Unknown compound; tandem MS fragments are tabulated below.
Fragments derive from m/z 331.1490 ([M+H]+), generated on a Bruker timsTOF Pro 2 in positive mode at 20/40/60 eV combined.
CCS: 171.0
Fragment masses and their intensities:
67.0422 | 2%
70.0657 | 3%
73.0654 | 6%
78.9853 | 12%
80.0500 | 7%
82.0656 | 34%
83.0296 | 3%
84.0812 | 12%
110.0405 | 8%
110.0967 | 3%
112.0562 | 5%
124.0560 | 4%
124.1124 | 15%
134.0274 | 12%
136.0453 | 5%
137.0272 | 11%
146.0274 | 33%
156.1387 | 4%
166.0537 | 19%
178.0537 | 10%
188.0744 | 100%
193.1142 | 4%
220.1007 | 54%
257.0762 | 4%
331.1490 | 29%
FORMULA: C15H23FN2O3S
SMILES: COC(C)CS(=O)(=O)N1CCC(Nc2ccccc2F)CC1
